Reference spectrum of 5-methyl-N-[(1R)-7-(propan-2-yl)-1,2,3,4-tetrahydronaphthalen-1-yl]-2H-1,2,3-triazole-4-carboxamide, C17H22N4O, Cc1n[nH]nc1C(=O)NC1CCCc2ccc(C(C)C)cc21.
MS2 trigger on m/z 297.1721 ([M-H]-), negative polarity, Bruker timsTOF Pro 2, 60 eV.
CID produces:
82.0414 100 C3H4N3-
158.0991 25 C11H12N-
211.1252 9
109.0271 4 C4H3N3O-
CCS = 193.4
